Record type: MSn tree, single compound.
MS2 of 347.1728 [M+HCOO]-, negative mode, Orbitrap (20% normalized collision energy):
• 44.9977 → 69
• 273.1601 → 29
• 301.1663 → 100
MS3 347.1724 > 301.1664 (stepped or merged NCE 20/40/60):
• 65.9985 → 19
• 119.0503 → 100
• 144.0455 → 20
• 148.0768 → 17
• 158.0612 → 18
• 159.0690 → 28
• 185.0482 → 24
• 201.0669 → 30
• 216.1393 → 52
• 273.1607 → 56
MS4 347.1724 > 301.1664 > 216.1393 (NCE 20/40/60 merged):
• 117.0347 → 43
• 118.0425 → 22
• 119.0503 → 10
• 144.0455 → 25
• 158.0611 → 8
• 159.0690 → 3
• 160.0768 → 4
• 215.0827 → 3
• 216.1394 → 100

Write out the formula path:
C17H23N4O4- -(CH2O2)-> C16H21N4O2-
Determine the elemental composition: C16H22N4O2. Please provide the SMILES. CC(c1cccc(O)c1)N(C)C(=O)c1cn(C(C)(C)C)nn1.
